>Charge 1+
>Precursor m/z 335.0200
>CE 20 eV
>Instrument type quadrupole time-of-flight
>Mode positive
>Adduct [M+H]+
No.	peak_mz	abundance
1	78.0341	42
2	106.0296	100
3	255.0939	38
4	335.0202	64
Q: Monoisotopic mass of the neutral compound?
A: 334.0117
Q: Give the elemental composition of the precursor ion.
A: C15H13BrFN2O+
Q: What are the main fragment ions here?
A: 255.0939 C15H12FN2O+, 106.0296 C6H4NO+, 78.0341 C5H4N+
Q: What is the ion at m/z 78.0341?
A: C5H4N+
Q: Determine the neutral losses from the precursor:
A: BrH (hydrogen bromide) to 255.0939
Q: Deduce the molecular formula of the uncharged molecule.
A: C15H12BrFN2O
Q: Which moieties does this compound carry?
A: amide; benzene ring; pyridine; aryl fluoride; aryl bromide
Q: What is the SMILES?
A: O=C(c1ccccn1)N1CCCc2c(F)cc(Br)cc21
Q: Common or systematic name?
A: 7-bromo-5-fluoro-1-(pyridine-2-carbonyl)-1,2,3,4-tetrahydroquinoline
